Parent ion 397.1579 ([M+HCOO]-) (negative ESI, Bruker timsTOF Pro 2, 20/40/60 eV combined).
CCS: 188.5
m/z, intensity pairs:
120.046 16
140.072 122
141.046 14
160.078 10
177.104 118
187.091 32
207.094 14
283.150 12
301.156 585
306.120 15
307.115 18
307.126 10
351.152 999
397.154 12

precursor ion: C19H23F2N2O5-
neutral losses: CH2O2 (formic acid from the adduct) to 351.152
formula: C18H22F2N2O3
groups: amide; aniline nitrogen; benzene ring; pyrrolidine
smiles: C1C(NC(=O)C2CC3CCC2O3)CCN1c1ccccc1OC(F)F
